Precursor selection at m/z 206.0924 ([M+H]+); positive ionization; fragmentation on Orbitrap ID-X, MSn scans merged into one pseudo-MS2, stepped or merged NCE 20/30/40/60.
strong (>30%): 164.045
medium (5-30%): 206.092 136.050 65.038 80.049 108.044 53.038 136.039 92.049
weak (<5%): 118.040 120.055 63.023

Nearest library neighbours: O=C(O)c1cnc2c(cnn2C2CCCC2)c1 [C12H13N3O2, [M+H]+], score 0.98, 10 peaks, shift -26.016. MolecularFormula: C10H11N3O2. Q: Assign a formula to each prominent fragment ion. 164.045 C7H6N3O2+; 136.050 C6H6N3O+; 118.040 C6H4N3+. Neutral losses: C3H6 (propene) to 164.045. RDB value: 7. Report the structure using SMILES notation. n1(C(C)C)ncc2cc(C(=O)O)cnc21.
